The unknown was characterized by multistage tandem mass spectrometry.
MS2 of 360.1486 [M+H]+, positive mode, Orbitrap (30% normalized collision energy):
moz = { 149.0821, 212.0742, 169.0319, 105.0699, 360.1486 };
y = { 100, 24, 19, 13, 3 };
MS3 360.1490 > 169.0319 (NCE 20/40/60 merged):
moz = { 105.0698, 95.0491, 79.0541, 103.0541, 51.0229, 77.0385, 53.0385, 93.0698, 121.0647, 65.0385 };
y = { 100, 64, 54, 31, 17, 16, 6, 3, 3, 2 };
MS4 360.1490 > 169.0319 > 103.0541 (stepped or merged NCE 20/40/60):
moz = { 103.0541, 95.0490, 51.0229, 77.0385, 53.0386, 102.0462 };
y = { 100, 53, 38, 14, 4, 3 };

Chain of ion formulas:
C17H22N5O2S+ -(C9H13N5)-> C8H9O2S+ -(H2O2S)-> C8H7+
1. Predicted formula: C17H21N5O2S
2. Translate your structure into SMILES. Cc1cc2c(NC(C)c3cccc(S(=O)(=O)N(C)C)c3)nccn2n1
3. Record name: N,N-dimethyl-3-[1-({2-methylpyrazolo[1,5-a]pyrazin-4-yl}amino)ethyl]benzene-1-sulfonamide
